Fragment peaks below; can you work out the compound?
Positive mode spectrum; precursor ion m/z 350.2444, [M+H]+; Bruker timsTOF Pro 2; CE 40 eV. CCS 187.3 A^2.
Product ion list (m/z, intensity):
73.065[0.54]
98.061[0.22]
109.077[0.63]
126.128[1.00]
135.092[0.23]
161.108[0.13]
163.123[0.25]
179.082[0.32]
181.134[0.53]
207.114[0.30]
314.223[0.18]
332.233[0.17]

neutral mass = 349.2365
precursor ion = C19H32N3O3+
fragments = 126.128 C8H16N+, 109.077 C6H9N2+, 73.065 C4H9O+
formula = C19H31N3O3
rdbe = 6
groups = amide, morpholine, pyrazole
smiles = CCn1cc(C2OCCCC2C(=O)N2CC(C)(C)OC(C)(C)C2)cn1
